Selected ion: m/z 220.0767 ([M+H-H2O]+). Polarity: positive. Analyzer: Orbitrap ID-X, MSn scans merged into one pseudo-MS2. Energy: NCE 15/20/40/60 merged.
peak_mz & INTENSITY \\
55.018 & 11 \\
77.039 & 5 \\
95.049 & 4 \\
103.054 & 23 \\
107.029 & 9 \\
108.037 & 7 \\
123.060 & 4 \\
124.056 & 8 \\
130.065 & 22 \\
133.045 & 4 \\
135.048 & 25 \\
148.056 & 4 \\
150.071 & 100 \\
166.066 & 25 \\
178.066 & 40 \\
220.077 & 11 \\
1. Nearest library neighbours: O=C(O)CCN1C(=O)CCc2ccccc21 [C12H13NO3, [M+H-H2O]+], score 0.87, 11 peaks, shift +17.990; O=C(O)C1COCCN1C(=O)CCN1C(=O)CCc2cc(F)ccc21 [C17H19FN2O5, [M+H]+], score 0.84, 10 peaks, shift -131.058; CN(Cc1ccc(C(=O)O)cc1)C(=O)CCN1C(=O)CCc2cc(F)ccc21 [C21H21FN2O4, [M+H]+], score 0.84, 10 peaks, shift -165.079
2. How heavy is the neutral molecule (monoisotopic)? 237.0801
3. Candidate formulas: C9H17Cl2N3 (+0.1 ppm), C12H12FNO3 (-0.6 ppm), C7H13ClFN5O (+3.0 ppm), C15H11NO2 (+4.3 ppm); 8 CHNOPSFCl formulas within 5 ppm
4. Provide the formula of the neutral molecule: C12H12FNO3
5. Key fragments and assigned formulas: 178.066 C10H9FNO+; 166.066 C9H9FNO+; 150.071 C9H9FN+; 135.048 C8H6FN+; 130.065 C9H8N+; 107.029 C7H4F+; 103.054 C8H7+; 55.018 C3H3O+
6. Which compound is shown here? 3-(6-fluoro-2-oxo-1,2,3,4-tetrahydroquinolin-1-yl)propanoic acid
7. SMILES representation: O=C(O)CCN1C(=O)CCc2cc(F)ccc21
